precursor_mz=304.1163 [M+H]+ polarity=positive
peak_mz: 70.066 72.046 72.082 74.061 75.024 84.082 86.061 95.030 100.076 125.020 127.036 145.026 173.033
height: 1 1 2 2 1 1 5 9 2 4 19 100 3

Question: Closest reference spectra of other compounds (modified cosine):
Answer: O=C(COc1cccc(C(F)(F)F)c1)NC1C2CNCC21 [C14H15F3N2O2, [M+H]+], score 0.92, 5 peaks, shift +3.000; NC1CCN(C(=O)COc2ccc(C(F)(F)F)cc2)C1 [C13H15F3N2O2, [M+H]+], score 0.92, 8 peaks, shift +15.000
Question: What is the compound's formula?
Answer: C14H16F3NO3
Question: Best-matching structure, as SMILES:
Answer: O=C(COc1cccc(C(F)(F)F)c1)N1CCCOCC1
Question: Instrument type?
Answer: Bruker timsTOF Pro 2
Question: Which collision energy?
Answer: 60 eV
Question: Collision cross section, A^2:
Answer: 168.3
